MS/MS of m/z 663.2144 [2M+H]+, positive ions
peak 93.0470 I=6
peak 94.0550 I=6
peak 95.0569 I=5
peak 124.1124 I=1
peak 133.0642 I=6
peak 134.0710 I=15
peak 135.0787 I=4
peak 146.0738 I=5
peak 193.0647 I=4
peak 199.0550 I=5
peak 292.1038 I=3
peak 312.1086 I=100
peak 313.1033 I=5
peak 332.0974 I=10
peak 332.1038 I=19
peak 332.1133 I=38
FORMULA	C16H12F3N5
NAME	2-[(2-{[1,2,4]triazolo[4,3-a]pyridin-3-yl}ethyl)amino]-5-(trifluoromethyl)benzonitrile
SMILES	N#Cc1cc(C(F)(F)F)ccc1NCCc1nnc2ccccn12
INSTRUMENT	Bruker timsTOF Pro 2
COLLISION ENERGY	60 eV
CCS	233.8
